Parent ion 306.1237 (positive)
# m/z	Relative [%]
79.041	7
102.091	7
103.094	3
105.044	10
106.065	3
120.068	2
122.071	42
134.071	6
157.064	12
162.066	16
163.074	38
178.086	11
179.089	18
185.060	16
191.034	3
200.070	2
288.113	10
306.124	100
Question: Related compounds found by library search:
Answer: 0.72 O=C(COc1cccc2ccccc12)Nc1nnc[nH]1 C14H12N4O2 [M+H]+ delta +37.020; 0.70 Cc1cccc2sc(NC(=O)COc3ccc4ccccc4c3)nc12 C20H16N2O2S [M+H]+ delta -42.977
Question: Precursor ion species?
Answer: [M+H]+
Question: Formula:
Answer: C18H15N3O2
Question: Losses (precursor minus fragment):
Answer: H2O (water) to 288.113
Question: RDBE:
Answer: 13
Question: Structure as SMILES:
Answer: O=C(COc1cccc2ccccc12)NN=Cc1cccnc1
Question: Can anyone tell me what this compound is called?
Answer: 2-(1-Naphthyloxy)-N'-(3-pyridylmethylene)acethydrazide
Question: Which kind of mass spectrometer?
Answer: Orbitrap ID-X
Question: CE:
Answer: 20% (normalized)
